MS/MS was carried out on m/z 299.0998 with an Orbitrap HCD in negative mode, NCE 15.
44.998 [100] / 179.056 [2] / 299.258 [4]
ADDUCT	[M+HCOO]-
CANDIDATE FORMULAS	C10H14N4O4 (+0.4 ppm), C10H22O3S2 (+2.2 ppm), C7H15FN4O5 (-4.1 ppm), C12H21Cl2F (+4.6 ppm); 7 CHNOPSFCl formulas within 5 ppm
FORMULA	C10H14N4O4
RDBE	6
CLASS	Imidazopyrimidines / Purines and purine derivatives
SMILES	n1cn(CC(O)CO)c2c(=O)n(C)c(=O)n(C)c12
NAME	dyphylline
MAIN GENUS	Haplophyllum
